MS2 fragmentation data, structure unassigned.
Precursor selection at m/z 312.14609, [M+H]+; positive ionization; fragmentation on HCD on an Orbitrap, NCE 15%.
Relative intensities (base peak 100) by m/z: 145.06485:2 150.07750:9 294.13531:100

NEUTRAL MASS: 311.1382
PRECURSOR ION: C16H18N5O2+
FRAGMENTS: 294.13531 C16H16N5O+; 150.07750 C6H8N5+
NEUTRAL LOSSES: H2O (water) to 294.13531
FORMULA: C16H17N5O2
RDBE: 11
GROUPS: alcohol; benzene ring; imidazole; pyrimidine
SMILES: Cn1cnc2c(NCC3(O)CCOc4ccccc43)ncnc21
